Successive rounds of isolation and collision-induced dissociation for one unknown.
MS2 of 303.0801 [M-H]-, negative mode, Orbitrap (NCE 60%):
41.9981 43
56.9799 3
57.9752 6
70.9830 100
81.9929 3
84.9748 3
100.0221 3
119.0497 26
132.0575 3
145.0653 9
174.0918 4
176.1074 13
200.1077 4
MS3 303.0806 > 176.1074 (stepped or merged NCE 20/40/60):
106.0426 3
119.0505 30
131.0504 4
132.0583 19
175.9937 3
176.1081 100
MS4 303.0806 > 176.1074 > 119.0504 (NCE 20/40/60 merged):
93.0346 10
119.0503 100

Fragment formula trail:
C15H15N2O3S- -(C4HNO2S)-> C11H14NO- -(C3H7N)-> C8H7O-
formula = C15H16N2O3S
smiles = O=C(c1csc(=O)[nH]1)N1CCC(c2ccc(O)cc2)CC1
